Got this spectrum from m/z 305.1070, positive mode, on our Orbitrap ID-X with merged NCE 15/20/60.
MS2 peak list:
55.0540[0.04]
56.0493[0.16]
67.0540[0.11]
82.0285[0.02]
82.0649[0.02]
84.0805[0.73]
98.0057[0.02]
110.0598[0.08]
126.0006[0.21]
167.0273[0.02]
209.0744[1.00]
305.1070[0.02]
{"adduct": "[M+H]+", "formula": "C14H16N4O2S", "rdbe": "9", "groups": "urea, piperidine, thiophene", "smiles": "O=C(Nc1cccs1)N1CCCC(Oc2cccnn2)C1", "name": "3-(pyridazin-3-yloxy)-N-(thiophen-2-yl)piperidine-1-carboxamide"}
